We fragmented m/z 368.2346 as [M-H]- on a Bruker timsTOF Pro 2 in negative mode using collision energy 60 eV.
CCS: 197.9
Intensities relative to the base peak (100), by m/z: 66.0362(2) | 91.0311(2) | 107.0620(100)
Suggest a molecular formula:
C22H31N3O2
Assign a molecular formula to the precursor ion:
C22H30N3O2-
Candidate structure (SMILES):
C(NC(=O)C12CC3CC(CC(C3)C1)C2)(C(=O)Nc1cccc(C)n1)C(C)C
